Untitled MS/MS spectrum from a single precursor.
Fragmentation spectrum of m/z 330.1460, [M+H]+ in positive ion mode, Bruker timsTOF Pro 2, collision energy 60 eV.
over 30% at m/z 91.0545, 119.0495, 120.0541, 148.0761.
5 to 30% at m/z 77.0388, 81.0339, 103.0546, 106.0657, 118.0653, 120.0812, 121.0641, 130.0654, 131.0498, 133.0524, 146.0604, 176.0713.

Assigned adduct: [M+H]+. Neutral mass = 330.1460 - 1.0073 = 329.1387 Da.
Of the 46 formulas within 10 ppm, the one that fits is C17H19N3O4 (+3.5 ppm, RDBE 10).
Product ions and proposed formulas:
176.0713 C10H10NO2+, loss of C7H10N2O2
148.0761 C9H10NO+, loss of C8H10N2O3
120.0812 C8H10N+, loss of C9H10N2O4
119.0495 C8H7O+, loss of C9H13N3O3
91.0545 C7H7+, loss of C10H13N3O4; benzyl/tropylium
Interpreted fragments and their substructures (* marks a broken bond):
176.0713 *C(C)c1ccc2c(c1)NC(=O)CO2
Spectrum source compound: c1coc(CN(C)C(=O)NC(C)c2ccc3c(c2)NC(=O)CO3)c1, C17H19N3O4.
